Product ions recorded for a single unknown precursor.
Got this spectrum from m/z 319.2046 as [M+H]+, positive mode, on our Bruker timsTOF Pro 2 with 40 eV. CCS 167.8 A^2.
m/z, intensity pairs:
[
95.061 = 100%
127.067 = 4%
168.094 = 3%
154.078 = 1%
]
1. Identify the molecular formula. C16H23FN6
2. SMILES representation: CCc1ncnc(N2CCCN(Cc3cnn(C)c3)CC2)c1F
